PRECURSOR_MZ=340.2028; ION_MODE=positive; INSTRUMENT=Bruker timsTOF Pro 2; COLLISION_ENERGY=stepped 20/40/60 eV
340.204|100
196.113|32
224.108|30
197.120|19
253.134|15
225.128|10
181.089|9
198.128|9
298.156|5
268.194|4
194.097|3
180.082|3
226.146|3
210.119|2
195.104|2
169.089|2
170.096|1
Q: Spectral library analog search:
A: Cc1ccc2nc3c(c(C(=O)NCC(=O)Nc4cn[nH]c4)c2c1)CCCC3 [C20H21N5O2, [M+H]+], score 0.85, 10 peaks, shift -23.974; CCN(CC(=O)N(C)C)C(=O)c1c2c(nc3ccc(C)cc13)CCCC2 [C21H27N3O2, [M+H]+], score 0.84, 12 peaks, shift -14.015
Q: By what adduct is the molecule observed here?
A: [M+H]+
Q: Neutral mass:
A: 339.1947
Q: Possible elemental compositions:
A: C20H25N3O2 (+2.5 ppm), C14H27F2N3O4 (-4.2 ppm), C12H29N5O4S (+4.4 ppm), C12H30ClN7S (-4.9 ppm); 29 CHNOPSFCl formulas within 10 ppm
Q: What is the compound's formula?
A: C20H25N3O2
Q: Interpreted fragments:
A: 253.134 C16H17N2O+; 224.108 C15H14NO+; 197.120 C14H15N+; 196.113 C14H14N+; 181.089 C13H11N+
Q: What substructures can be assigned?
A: amide, benzene ring, pyridine
Q: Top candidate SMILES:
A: c12ccc(C)cc1c(C(=O)N(CC(N)=O)C(C)C)c1c(n2)CCCC1
